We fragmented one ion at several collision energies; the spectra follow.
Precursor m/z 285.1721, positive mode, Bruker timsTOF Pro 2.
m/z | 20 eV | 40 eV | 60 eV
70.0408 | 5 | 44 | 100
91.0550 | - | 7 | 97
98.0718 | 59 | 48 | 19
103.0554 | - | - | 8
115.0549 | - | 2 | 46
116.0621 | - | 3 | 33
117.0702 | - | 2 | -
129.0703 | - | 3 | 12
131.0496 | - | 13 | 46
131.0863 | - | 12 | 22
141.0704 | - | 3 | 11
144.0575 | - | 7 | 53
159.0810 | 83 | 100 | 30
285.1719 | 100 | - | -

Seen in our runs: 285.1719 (C16H21N4O+) tops the low-energy scan, 70.0408 (C2H4N3+) tops the high-energy scan.
adduct	[M+H]+
formula	C16H20N4O
smiles	CCn1nncc1CNC(C)c1oc2ccccc2c1C
